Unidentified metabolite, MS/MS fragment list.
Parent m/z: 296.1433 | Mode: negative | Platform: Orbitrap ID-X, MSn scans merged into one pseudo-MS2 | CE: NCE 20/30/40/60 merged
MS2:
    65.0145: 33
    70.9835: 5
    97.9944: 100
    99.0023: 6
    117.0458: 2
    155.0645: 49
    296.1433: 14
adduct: [M-H]-
formula: C14H23N3O2S
groups: alcohol; urea; thiazole
smiles: CC(C)(C)c1cnc(NC(=O)NC2CC(O)C2(C)C)s1
